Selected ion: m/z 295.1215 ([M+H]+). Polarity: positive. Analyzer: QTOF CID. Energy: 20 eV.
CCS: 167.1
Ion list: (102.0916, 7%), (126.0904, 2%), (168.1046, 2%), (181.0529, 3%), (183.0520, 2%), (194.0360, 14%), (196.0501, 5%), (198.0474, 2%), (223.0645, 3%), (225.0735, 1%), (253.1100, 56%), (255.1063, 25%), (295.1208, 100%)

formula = C15H19ClN2O2
groups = lactam; secondary amine; benzene ring; aryl chloride
smiles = CC1(CNC2CC(=O)N(c3ccccc3Cl)C2)COC1
